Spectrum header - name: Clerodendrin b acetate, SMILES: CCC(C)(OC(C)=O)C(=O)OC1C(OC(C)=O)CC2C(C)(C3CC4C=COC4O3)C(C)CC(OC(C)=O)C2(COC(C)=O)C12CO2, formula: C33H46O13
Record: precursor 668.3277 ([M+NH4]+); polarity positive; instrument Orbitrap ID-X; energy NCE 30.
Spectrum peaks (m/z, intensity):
- +++, > 30 %: 73.0645 [C4H9O+]	201.1275
- ++, 5–30 %: 83.0489 [C5H7O+]	111.0439 [C6H7O2+]	115.0753 [C6H11O2+]	143.0702 [C7H11O3+]	171.1170	173.1327	183.1170	265.1595	293.1541	311.1647
